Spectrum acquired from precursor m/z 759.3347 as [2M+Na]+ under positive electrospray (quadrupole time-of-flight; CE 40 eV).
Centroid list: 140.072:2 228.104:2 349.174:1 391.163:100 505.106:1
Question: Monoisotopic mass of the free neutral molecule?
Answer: 368.1736
Question: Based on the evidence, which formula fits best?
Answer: C21H24N2O4
Question: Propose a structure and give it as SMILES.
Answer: O=C(O)c1ccccc1C1CCN(C(=O)NCCc2cccc(O)c2)CC1
